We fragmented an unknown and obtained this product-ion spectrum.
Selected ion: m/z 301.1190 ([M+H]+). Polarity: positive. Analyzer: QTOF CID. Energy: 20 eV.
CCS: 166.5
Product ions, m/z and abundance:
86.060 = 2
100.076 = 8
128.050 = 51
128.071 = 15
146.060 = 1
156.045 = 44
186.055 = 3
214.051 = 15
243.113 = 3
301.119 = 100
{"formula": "C16H16N2O4", "groups": "ester; amide; benzene ring; pyridine; morpholine", "smiles": "O=C(OCC(=O)N1CCOCC1)c1ccc2ccccc2n1"}
